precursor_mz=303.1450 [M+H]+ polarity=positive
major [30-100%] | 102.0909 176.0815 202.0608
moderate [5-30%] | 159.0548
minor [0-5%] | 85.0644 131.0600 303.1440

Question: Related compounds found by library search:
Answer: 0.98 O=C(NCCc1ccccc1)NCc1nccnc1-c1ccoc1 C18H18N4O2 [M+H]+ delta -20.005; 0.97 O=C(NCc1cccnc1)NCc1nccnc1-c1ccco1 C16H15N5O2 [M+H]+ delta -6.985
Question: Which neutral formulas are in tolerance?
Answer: C15H18N4O3 (-0.6 ppm), C10H18F4N4O2 (+3.8 ppm), C12H19FN4O4 (-4.3 ppm); 17 CHNOPSFCl formulas within 5 ppm
Question: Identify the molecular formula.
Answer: C15H18N4O3
Question: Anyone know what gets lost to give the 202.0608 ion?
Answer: C5H11NO
Question: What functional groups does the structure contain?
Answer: urea, furan
Question: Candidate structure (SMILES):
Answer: O=C(NCc1nccnc1-c1ccoc1)NCC1CCCO1
Question: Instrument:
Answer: Orbitrap ID-X
Question: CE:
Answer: NCE 20
